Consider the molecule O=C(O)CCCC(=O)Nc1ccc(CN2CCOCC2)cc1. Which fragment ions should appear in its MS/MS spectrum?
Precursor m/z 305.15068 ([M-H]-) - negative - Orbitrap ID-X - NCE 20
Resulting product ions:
{"peaks": [
  {"MZ": 69.03435, "height": 2, "annotation": "C4H5O-"},
  {"MZ": 113.02430, "height": 5, "annotation": "C5H5O3-"},
  {"MZ": 261.16089, "height": 12, "annotation": "C15H21N2O2-"},
  {"MZ": 305.15066, "height": 100, "annotation": "C16H21N2O4-"}
]}
